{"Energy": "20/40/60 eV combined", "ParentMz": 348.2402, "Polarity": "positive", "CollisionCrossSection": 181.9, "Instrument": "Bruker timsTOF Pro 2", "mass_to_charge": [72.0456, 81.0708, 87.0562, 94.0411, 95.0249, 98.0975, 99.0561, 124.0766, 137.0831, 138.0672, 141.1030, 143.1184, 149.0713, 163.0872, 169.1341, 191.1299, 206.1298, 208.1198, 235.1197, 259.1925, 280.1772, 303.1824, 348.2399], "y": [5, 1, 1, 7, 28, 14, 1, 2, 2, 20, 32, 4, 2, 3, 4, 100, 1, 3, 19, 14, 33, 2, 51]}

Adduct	[M+H]+
Neutral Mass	347.2321
Precursor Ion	C18H30N5O2+
Fragments	280.1772 C13H22N5O2+, 191.1299 C10H15N4+, 141.1030 C7H13N2O+
Formula	C18H29N5O2
Rdbe	7
Groups	amide, urea, piperazine, pyrazole
Smiles	C1(C)(C)CN(C(=O)N(C)C)CCN1C(=O)c1ccnn1C1CCCC1
